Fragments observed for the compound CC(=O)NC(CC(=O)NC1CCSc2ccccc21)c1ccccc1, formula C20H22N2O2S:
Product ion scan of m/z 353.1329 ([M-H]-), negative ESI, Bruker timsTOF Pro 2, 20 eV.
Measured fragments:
<MZ>136.023 164.054 178.034 205.099 206.065 266.064 294.095 311.123 325.102 353.133</MZ>
<intensity>18 21 19 2 55 7 23 13 13 100</intensity>
<ion>"C7H6NS-" "C9H10NS-" "C9H8NOS-" "C11H13N2O2-" "C11H12NOS-" "C16H12NOS-" "C18H16NOS-" "C18H19N2OS-" "C18H17N2O2S-" "C20H21N2O2S-"</ion>
Ion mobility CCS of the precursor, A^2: 185.4
